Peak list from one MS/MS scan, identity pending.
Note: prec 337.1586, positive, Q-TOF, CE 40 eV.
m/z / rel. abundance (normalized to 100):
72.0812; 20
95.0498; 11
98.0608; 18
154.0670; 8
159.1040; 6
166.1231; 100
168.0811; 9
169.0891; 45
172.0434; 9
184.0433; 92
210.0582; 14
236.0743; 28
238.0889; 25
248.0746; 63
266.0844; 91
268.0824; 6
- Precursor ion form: [M+H]+
- Composition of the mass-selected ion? C17H25N2O3S+
- Which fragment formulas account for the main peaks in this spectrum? 266.0844 C13H16NO3S+; 248.0746 C13H14NO2S+; 238.0889 C12H16NO2S+; 236.0743 C12H14NO2S+; 184.0433 C8H10NO2S+; 166.1231 C10H16NO+; 98.0608 C5H8NO+; 72.0812 C4H10N+
- Suggest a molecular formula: C17H24N2O3S
- Predicted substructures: amide, aniline nitrogen, benzene ring, piperidine, pyrrolidine
- Inferred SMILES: CS(=O)(=O)c1ccccc1N1CCC(C(=O)N2CCCC2)CC1
